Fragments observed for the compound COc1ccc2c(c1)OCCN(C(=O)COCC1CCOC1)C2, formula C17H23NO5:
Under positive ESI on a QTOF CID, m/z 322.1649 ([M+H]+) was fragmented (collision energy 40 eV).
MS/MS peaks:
67.055 (0.07) = C5H7+; 83.049 (0.39) = C5H7O+
85.065 (0.10) = C5H9O+; 102.055 (0.22) = C4H8NO2+
114.055 (0.07) = C5H8NO2+; 115.076 (0.08) = C6H11O2+
117.070 (0.02) = C9H9+; 137.060 (0.11) = C8H9O2+
163.076 (0.03) = C10H11O2+; 186.113 (1.00) = C9H16NO3+
Collision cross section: 175.8
